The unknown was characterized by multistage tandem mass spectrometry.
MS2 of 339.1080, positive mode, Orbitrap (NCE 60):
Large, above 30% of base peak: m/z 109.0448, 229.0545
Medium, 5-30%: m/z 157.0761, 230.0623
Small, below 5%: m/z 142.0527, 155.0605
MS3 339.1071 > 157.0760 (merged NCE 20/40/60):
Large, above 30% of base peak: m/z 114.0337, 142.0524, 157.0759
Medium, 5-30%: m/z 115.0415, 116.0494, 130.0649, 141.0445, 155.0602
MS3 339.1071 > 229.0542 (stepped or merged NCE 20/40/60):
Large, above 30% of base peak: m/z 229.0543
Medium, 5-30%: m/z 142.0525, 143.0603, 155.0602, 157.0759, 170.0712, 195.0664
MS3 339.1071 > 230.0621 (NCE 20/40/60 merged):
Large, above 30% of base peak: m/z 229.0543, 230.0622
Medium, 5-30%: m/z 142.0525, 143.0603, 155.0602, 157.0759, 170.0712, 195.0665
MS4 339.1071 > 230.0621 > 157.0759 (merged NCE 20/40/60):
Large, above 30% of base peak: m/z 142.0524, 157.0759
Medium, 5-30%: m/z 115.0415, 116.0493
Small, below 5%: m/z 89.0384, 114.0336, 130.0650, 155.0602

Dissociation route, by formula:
C18H16FN4S+ -(C7H7F)-> C11H9N4S+
C18H16FN4S+ -(C7H6F)-> C11H10N4S+
Fragmented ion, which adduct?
[M+H]+
Which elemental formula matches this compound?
C18H15FN4S
SMILES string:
S(Cc1ccc(F)cc1)c1nnc(-c2c[nH]c3ccccc23)n1C
